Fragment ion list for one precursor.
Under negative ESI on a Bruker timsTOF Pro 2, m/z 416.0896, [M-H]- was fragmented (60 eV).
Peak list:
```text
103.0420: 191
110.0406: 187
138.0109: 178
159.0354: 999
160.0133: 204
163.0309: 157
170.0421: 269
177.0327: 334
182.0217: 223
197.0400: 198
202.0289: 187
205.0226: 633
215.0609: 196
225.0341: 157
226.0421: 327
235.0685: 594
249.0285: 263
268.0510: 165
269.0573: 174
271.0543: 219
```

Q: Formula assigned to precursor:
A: C18H10F4N7O-
Q: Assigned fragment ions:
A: 160.0133 C5HF3N3-, 159.0354 C9H4FN2-
Q: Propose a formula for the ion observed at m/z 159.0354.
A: C9H4FN2-
Q: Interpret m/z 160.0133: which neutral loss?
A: C13H9FN4O
Q: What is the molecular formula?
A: C18H11F4N7O
Q: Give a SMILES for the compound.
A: O=C(Nc1cccc(-c2nnn[nH]2)c1)c1cnn(-c2ccc(F)cc2)c1C(F)(F)F
Q: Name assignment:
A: 1-(4-fluorophenyl)-N-[3-(1H-1,2,3,4-tetrazol-5-yl)phenyl]-5-(trifluoromethyl)-1H-pyrazole-4-carboxamide
